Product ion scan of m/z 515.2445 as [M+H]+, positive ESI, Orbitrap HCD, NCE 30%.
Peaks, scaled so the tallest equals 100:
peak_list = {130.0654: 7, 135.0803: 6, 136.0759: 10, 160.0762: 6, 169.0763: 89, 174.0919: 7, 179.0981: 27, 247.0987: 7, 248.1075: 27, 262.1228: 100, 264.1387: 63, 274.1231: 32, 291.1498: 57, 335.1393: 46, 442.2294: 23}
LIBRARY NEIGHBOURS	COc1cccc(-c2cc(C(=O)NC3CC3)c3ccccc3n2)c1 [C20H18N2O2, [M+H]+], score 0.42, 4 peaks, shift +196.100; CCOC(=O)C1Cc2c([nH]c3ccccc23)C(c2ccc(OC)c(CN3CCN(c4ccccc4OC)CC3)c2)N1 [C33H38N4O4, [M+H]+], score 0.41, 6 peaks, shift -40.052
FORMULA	C30H31FN4O3
DIAGNOSTIC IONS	130.0654 = indolylmethyl (quinolinium)
RDBE	17
GROUPS	carboxylic acid, methoxy, secondary amine, tertiary amine, aniline nitrogen, benzene ring, indole
SMILES	COc1ccc(C2NC(C(=O)O)Cc3c2[nH]c2ccccc32)cc1CN1CCN(c2ccccc2F)CC1
NAME	trans-Ned 19
